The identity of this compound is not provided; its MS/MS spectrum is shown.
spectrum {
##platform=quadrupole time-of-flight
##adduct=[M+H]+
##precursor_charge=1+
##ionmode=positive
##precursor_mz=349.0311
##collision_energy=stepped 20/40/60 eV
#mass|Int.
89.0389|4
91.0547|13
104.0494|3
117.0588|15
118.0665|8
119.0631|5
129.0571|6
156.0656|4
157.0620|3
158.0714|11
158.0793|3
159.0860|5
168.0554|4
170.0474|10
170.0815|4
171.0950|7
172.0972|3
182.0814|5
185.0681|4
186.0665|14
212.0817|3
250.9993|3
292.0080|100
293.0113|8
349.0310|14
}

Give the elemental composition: C14H13BrN4O2
Predicted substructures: lactam, aniline nitrogen, benzene ring, pyrimidine, aryl bromide
Library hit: 3-({3-[(5-bromopyrimidin-2-yl)oxy]phenyl}amino)pyrrolidin-2-one
Inferred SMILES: O=C1NCCC1Nc1cccc(Oc2ncc(Br)cn2)c1
